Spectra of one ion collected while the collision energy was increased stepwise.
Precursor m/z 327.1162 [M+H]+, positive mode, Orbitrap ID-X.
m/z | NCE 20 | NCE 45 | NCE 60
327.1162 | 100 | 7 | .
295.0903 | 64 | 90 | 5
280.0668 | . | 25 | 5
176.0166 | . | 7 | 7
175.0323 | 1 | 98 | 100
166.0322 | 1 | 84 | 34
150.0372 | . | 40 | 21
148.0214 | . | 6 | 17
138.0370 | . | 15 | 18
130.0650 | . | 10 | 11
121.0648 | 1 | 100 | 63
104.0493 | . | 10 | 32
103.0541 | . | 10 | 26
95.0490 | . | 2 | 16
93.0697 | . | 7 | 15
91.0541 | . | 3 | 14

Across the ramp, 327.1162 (C18H19N2O2S+) is the base peak at the low end and 175.0323 (C9H7N2S+) at the high end.
Which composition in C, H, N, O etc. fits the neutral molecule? C18H18N2O2S. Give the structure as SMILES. COCCc1ccc(Oc2ncnc3sc4c(c23)CCC4)cc1. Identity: 12-[4-(2-methoxyethyl)phenoxy]-7-thia-9,11-diazatricyclo[6.4.0.0,2,6]dodeca-1(12),2(6),8,10-tetraene.
